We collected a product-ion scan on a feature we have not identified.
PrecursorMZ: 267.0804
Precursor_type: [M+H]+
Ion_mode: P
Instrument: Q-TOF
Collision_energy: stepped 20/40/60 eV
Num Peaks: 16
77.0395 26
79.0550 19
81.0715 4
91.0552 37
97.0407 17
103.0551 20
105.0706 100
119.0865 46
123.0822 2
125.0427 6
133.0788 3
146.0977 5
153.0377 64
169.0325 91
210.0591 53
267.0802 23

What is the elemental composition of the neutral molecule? C12H14N2O3S. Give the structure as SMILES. Cc1ccc(S(=O)(=O)Cc2nonc2C)cc1C.
